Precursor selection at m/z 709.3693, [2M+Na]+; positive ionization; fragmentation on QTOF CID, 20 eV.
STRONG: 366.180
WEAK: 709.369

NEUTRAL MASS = 343.1896
FORMULA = C19H25N3O3
PRECURSOR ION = C38H50N6NaO6+
FRAGMENTS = 366.180 C19H25N3NaO3+
